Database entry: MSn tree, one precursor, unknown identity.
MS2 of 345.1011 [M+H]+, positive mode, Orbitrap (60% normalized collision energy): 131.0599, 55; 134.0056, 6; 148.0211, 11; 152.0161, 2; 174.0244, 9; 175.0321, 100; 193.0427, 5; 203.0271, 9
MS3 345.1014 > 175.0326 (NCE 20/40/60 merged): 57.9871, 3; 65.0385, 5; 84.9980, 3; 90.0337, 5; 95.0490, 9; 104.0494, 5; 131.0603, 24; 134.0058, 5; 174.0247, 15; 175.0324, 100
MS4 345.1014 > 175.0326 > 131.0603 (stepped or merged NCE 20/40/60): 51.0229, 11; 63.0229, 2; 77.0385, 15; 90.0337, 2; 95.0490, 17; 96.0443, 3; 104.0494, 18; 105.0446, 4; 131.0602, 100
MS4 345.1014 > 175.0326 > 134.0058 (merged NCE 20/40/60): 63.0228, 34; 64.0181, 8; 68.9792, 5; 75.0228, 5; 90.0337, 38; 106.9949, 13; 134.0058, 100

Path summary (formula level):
C16H17N4O3S+ -(C7H10N2O3)-> C9H7N2S+ -(CS)-> C8H7N2+
C16H17N4O3S+ -(C7H10N2O3)-> C9H7N2S+ -(C2H3N)-> C7H4NS+
1. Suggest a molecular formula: C16H16N4O3S
2. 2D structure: CCN(C(=O)c1cccc(Nc2nccs2)c1)C1CC(=O)NC1=O
